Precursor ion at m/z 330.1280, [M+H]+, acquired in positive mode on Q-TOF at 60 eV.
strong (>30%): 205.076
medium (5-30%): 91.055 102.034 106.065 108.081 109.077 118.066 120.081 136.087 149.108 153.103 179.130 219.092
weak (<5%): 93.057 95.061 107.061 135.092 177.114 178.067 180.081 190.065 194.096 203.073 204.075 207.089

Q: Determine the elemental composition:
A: C17H19N3O2S
Q: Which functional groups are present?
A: tertiary amine, aniline nitrogen, nitrile, sulfonamide, benzene ring
Q: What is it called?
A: 4-cyano-N-{2-[(dimethylamino)methyl]-4-methylphenyl}benzene-1-sulfonamide
Q: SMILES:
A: Cc1ccc(NS(=O)(=O)c2ccc(C#N)cc2)c(CN(C)C)c1
